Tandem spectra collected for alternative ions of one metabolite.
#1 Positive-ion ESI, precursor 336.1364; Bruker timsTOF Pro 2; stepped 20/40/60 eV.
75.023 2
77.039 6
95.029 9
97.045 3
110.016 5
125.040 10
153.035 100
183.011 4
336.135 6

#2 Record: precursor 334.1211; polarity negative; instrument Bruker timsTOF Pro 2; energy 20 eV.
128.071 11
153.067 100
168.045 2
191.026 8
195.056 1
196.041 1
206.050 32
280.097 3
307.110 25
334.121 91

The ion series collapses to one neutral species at 335.1291 from 336.1364 as [M+H]+; 335.1284 from 334.1211 as [M-H]-.
1. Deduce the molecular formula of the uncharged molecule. C16H18FN3O4
2. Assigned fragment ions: from the [M-H]- precursor, 307.110 C15H16FN2O4-, 153.067 C7H9N2O2-
3. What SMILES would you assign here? COc1ccc(C(=O)NCc2nnc(C3CCCOC3)o2)cc1F
